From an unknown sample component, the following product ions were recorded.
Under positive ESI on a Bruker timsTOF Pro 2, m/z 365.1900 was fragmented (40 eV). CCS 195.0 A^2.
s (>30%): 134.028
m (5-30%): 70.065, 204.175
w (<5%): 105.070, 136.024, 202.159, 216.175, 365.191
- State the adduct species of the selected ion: [M+H]+
- Identify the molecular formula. C19H28N2O3S
- Best-matching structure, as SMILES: Cc1ccc(CCC2CCN(C(=O)CN3CCCS3(=O)=O)CC2)cc1
